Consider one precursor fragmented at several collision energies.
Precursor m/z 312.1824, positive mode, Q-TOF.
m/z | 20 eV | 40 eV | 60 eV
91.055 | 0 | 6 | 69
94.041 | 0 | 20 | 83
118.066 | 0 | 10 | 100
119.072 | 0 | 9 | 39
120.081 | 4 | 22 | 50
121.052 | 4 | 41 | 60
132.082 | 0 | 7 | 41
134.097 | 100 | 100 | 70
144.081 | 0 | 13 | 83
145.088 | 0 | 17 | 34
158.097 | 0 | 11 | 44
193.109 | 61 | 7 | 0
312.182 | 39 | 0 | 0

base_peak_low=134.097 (C9H12N+); base_peak_high=118.066 (C8H8N+)
Q: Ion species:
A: [M+H]+
Q: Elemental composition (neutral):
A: C17H21N5O
Q: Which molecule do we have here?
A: 3-(3-ethyl-1-methyl-2,3,4,5-tetrahydro-1H-1,4-benzodiazepine-4-carbonyl)pyrazin-2-amine
Q: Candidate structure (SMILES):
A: CCC1CN(C)c2ccccc2CN1C(=O)c1nccnc1N
